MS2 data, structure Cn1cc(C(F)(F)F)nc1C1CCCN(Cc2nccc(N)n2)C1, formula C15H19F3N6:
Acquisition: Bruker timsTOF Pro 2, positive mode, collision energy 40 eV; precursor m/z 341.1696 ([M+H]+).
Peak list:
  110.072=8
  151.099=44
  163.049=6
  163.099=7
  177.065=63
  177.115=7
  191.130=9
  203.080=15
  205.096=26
  217.096=100
  231.099=7
  246.122=76
  281.152=6
  301.158=31
  339.155=31
  341.171=46
